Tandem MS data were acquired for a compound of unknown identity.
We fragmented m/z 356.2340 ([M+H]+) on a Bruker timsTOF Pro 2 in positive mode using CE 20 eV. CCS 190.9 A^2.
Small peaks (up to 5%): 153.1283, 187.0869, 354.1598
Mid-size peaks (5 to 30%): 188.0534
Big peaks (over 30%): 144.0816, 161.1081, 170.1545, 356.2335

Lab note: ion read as [M+H]+, so M = 356.2340 - 1.0073 = 355.2267 Da.
Of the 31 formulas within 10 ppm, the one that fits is C21H29N3O2 (+2.1 ppm, RDBE 9).
Annotated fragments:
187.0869 C11H11N2O+, loss of C10H19NO
170.1545 C10H20NO+, loss of C11H10N2O
161.1081 C10H13N2+, loss of C11H17NO2
153.1283 C10H17O+, loss of C11H13N3O
144.0816 C10H10N+, loss of C11H20N2O2
Give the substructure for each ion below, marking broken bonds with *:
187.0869 *C(=O)NCCc1cccc2[nH]ccc12
170.1545 *NC1CCC2(CCOCC2)CC1
161.1081 *NCCc1cccc2[nH]ccc12
153.1283 *C1CCC2(CCOCC2)CC1
The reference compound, O=C(NCCc1cccc2[nH]ccc12)NC1CCC2(CCOCC2)CC1, has the formula C21H29N3O2.
